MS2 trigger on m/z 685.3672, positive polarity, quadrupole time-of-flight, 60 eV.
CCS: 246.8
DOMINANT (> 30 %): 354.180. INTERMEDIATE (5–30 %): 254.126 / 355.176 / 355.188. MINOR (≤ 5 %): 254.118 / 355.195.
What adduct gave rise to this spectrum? [2M+Na]+
Provide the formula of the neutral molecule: C18H25N3O3
Major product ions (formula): 354.180 C18H25N3NaO3+; 254.126 C13H17N3NaO+
Please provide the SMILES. C1CCN2c3cccnc3CN(C(=O)CC3(O)CCOCC3)CC12
